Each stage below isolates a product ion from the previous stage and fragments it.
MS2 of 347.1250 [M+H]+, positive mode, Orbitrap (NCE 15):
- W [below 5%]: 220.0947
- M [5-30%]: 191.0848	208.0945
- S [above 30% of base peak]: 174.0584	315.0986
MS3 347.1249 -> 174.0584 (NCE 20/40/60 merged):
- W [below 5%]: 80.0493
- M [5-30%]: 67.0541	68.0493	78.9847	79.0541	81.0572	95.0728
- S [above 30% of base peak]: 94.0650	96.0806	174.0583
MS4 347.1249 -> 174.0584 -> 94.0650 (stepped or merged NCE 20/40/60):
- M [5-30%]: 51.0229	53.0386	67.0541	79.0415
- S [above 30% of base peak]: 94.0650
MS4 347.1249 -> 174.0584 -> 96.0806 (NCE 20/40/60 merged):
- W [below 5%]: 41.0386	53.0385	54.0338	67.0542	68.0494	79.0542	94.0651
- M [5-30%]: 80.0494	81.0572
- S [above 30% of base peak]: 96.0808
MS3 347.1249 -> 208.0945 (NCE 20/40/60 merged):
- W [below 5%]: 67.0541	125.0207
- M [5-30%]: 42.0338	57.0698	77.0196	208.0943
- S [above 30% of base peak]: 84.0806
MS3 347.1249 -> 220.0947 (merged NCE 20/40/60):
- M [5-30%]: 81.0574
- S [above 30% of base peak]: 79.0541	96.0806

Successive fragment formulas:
C12H22F3N2O4S+ -(C5H10F3NO2)-> C7H12NO2S+ -(CH4O2S)-> C6H8N+
C12H22F3N2O4S+ -(C5H10F3NO2)-> C7H12NO2S+ -(CH2O2S)-> C6H10N+
C12H22F3N2O4S+ -(C3H9NO3S)-> C9H13F3NO+
C12H22F3N2O4S+ -(C2H9NO3S)-> C10H13F3NO+
{"formula": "C12H21F3N2O4S", "smiles": "C(NC(=O)CCC(F)(F)F)C1(OC)CCN(S(C)(=O)=O)CC1"}
